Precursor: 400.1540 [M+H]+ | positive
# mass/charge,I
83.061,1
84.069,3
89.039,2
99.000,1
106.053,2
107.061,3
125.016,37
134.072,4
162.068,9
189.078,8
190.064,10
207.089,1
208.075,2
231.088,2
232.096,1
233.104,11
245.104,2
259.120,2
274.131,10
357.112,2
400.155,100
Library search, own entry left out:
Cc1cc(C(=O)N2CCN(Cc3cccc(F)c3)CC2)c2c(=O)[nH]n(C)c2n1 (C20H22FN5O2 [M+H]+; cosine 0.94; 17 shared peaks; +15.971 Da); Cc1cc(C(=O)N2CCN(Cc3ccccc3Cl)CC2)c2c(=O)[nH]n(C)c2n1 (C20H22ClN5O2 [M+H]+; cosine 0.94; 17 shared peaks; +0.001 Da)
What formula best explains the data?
C20H22ClN5O2
Main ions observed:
134.072 C7H8N3+, 125.016 C7H6Cl+, 84.069 C4H8N2+
Output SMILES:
Cc1cc(C(=O)N2CCN(Cc3cccc(Cl)c3)CC2)c2c(=O)[nH]n(C)c2n1
Instrument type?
Bruker timsTOF Pro 2
Energy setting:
stepped 20/40/60 eV
Collision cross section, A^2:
192.4
